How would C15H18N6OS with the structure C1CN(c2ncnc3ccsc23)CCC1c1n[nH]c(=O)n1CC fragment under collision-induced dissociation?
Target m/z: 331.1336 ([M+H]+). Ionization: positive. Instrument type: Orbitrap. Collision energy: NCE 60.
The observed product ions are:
Abundant | 164.0276, 303.1022, 152.0275, 152.0817
Less abundant | 245.0855, 178.0433, 137.0167, 96.0806, 126.0660, 82.0650, 165.0355, 124.0504, 180.1131, 216.0589, 109.0759, 151.0196
